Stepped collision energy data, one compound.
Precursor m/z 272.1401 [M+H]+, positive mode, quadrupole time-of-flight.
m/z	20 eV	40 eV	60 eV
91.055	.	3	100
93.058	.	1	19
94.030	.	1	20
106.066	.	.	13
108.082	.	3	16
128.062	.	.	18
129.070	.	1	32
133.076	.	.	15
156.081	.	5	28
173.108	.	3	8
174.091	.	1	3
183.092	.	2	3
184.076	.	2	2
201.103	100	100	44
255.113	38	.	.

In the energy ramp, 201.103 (C12H13N2O+) starts as the base peak and 91.055 (C7H7+) ends as it.
{"formula": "C15H17N3O2", "smiles": "n1c(-c2ccc(C)cc2)c(C)cc(=O)n1CCC(N)=O"}
